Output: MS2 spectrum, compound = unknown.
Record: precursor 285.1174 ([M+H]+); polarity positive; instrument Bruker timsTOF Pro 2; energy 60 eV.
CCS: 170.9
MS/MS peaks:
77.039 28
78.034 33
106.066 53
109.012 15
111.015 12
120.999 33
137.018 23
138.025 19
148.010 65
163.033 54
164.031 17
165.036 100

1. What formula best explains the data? C15H16N4S
2. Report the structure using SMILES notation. CCc1cc2c(NC(C)c3cccnc3)ncnc2s1
